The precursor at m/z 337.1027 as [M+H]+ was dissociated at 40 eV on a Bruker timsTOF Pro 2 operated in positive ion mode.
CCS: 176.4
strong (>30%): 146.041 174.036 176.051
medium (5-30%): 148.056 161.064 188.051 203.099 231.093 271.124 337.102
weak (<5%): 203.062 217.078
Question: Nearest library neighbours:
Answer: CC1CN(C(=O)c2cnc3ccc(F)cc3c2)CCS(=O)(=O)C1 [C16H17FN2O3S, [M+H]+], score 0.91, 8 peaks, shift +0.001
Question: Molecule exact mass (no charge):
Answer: 336.0944
Question: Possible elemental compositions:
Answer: C16H17FN2O3S (+3.1 ppm), C14H19F3N2S2 (+3.7 ppm), C13H21O8P (-5.9 ppm), C14H17N4O4P (-9.9 ppm); 94 CHNOPSFCl formulas within 10 ppm
Question: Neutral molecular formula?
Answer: C16H17FN2O3S
Question: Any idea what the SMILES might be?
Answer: c1cc(F)cc2cc(C(=O)N3CCC(C)S(=O)(=O)CC3)cnc12
Question: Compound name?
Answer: 4-(6-fluoroquinoline-3-carbonyl)-7-methyl-1lambda6,4-thiazepane-1,1-dione
